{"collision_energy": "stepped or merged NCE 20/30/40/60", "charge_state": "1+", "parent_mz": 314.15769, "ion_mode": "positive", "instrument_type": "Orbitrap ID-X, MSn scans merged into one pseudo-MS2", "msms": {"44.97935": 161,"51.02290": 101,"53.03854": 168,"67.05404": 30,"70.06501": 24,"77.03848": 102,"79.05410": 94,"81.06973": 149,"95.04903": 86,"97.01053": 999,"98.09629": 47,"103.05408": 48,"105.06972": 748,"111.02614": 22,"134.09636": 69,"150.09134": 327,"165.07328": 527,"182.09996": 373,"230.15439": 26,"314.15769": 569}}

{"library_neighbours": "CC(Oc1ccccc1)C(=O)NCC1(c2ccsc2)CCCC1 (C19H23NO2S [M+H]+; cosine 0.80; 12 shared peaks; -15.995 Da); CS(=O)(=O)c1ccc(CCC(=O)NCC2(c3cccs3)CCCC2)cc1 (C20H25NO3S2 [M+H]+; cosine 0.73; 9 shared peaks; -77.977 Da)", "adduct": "[M+H]+", "formula": "C19H23NOS", "fragments": "182.09996 C10H16NS+; 165.07328 C10H13S+; 150.09134 C9H12NO+; 105.06972 C8H9+; 97.01053 C5H5S+", "diagnostic_ions": "77.03848 = phenyl", "smiles": "c1cscc1C1(CNC(=O)Cc2cccc(C)c2)CCCC1"}
